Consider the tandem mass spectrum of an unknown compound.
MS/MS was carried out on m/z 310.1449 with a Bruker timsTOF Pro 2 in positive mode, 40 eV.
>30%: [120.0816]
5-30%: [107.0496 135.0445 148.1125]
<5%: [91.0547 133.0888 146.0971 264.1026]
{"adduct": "[M+H]+", "formula": "C19H19NO3", "groups": "carboxylic acid; amide; benzene ring", "name": "4-[2-(7-methyl-1,2,3,4-tetrahydroquinolin-1-yl)-2-oxoethyl]benzoic acid", "smiles": "c1c(C)ccc2c1N(C(=O)Cc1ccc(C(=O)O)cc1)CCC2"}
